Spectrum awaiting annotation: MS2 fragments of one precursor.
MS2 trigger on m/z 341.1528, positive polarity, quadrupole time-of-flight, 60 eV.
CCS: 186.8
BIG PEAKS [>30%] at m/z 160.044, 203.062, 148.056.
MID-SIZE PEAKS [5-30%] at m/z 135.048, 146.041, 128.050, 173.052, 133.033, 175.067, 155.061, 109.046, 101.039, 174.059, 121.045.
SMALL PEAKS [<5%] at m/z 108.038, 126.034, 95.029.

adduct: [M+H]+
neutral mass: 340.1448
formula: C17H17FN6O
smiles: Cc1cc(F)ccc1-n1ccc(C(=O)NCc2nncn2C2CC2)n1
